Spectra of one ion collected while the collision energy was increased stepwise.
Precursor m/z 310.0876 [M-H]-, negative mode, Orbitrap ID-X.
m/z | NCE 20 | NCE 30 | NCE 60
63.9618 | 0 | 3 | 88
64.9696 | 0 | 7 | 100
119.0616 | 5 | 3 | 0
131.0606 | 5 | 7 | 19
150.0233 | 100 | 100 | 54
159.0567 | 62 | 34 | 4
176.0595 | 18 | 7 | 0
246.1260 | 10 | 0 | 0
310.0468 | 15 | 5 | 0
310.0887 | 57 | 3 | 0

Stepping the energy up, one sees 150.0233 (C4H8NO3S-) lose its lead to 64.9696 (HO2S-).
formula: C13H17N3O4S
smiles: Cc1[nH]nc(-c2ccc(S(=O)(=O)N3CCOCC3)o2)c1C
name: 4-{[5-(3,4-DIMETHYL-1H-PYRAZOL-5-YL)FURAN-2-YL]SULFONYL}MORPHOLINE
